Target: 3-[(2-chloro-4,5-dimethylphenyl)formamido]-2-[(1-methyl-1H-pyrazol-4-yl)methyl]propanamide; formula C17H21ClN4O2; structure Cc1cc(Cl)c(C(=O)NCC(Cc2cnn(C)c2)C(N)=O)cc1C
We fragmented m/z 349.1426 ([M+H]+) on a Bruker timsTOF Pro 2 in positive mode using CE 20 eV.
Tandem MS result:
95.061 = 4 C5H7N2+, 137.071 = 7 C7H9N2O+, 149.072 = 14, 167.027 = 66 C9H8ClO+, 184.053 = 12 C9H11ClNO+, 304.121 = 2 C16H19ClN3O+, 332.116 = 100 C17H19ClN3O2+.
CCS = 183.8
